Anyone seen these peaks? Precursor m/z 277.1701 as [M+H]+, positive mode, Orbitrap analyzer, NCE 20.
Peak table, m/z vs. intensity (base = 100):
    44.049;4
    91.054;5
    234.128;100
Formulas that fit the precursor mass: C19H20N2 (+0.6 ppm), C6H19F3N8O (-2.1 ppm), C11H24N4O2S (+3.0 ppm); 6 CHNOPSFCl formulas within 5 ppm. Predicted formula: C19H20N2. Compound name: Mebhydrolin. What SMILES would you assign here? CN1CCc2c(c3ccccc3n2Cc2ccccc2)C1.
